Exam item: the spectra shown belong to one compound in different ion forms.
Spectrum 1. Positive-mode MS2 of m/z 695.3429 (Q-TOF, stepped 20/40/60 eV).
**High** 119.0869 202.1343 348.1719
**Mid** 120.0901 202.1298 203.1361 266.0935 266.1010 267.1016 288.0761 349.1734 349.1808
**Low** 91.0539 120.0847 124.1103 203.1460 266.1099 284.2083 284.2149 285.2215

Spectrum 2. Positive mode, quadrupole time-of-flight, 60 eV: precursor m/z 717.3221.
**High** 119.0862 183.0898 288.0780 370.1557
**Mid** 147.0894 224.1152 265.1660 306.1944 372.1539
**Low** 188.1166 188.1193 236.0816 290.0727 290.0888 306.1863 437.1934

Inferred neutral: 347.1678 from 695.3429 as [2M+H]+; 347.1664 from 717.3221 as [2M+Na]+
{"formula": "C18H25N3O2S", "fragments": "from the [2M+Na]+ precursor, 370.1557 C18H25N3NaO2S+, 288.0780 C12H15N3NaO2S+, 119.0862 C9H11+", "name": "4-cyclohexyl-3-[(3,5-dimethylphenyl)methanesulfonyl]-5-methyl-4H-1,2,4-triazole", "smiles": "Cc1cc(C)cc(CS(=O)(=O)c2nnc(C)n2C2CCCCC2)c1"}
